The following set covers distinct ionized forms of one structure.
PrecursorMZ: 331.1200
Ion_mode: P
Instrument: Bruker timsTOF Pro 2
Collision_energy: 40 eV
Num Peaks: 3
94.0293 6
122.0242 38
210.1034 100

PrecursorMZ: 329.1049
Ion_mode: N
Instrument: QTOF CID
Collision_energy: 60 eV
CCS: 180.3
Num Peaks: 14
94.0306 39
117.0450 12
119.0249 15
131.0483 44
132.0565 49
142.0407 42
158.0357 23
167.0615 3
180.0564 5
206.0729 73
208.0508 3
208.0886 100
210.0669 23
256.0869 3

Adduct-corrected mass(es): 330.1127 from 331.1200 as [M+H]+, 330.1122 from 329.1049 as [M-H]-.
1. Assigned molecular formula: C19H14N4O2
2. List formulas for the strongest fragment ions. from the [M+H]+ precursor, 210.1034 C13H12N3+, 122.0242 C6H4NO2+, 94.0293 C5H4NO+
3. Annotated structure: O=C(Nc1nc2ccccc2n1-c1ccccc1)c1ccc(O)nc1
